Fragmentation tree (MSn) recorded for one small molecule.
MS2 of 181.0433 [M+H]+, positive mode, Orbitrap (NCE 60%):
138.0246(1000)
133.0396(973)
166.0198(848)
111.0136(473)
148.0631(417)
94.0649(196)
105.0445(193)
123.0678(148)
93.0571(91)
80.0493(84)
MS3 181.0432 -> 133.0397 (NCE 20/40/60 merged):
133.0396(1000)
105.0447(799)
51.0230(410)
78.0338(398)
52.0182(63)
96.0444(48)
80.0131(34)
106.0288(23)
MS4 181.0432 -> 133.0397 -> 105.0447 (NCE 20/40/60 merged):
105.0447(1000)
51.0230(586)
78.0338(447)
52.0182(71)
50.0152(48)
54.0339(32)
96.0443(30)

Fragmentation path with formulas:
C8H9N2OS+ -(CH4S)-> C7H5N2O+ -(CO)-> C6H5N2+
{"formula": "C8H8N2OS", "class": "Organoheterocyclic compounds / Benzimidazoles", "smiles": "COc1ccc2[nH]c(=S)[nH]c2c1"}
